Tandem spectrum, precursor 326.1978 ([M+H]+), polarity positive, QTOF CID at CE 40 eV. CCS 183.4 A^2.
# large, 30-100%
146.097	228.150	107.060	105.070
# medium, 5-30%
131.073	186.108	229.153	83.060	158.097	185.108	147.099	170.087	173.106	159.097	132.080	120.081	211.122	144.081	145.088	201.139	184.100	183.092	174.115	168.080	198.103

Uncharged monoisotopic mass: 325.1903. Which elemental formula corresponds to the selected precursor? C18H24N5O+. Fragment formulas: 228.150 C14H18N3+, 211.122 C14H15N2+, 185.108 C12H13N2+, 184.100 C12H12N2+, 173.106 C11H13N2+, 107.060 C6H7N2+, 105.070 C8H9+, 83.060 C4H7N2+. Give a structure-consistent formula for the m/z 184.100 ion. C12H12N2+. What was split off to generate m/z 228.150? C4H6N2O. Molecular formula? C18H23N5O. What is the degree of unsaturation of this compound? 10. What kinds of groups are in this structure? benzene ring; pyrazole. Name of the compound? 1-(2,5-dimethylphenyl)-N-[1-(3-ethyl-1,2,4-oxadiazol-5-yl)ethyl]-5-methyl-1H-pyrazol-4-amine. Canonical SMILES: Cc1c(NC(C)c2nc(CC)no2)cnn1-c1cc(C)ccc1C.
